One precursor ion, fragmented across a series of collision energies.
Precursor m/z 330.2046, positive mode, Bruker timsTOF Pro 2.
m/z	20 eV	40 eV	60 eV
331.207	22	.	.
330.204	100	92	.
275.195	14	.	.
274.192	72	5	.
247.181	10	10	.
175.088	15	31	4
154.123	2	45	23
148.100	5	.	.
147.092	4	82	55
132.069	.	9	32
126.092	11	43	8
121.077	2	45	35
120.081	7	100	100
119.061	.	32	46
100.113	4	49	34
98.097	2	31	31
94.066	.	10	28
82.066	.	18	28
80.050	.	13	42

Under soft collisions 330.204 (C16H24N7O+) leads; under hard collisions 120.081 (C8H10N+) leads.
{"adduct": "[M+H]+", "fragments": "154.123 C9H16NO+, 147.092 C9H11N2+, 132.069 C8H8N2+, 126.092 C7H12NO+, 121.077 C7H9N2+, 120.081 C8H10N+, 119.061 C7H7N2+, 100.113 C6H14N+", "formula": "C16H23N7O", "smiles": "O=C(C1CCCN(c2ccc3nnnn3n2)C1)N1CCCCCC1"}
